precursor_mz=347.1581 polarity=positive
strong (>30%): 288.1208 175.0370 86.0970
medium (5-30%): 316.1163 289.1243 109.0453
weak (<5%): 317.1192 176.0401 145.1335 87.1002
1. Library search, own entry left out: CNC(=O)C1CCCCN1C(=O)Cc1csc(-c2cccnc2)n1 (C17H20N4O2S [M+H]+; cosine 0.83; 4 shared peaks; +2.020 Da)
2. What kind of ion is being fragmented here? [M+H]+
3. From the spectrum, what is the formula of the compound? C16H21F3N2O3
4. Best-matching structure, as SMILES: C(=O)(Cc1ccc(OC(F)(F)F)cc1)NC(CC(C)C)C(=O)NC
5. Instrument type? Bruker timsTOF Pro 2
6. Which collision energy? stepped 20/40/60 eV
7. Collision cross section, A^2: 176.3
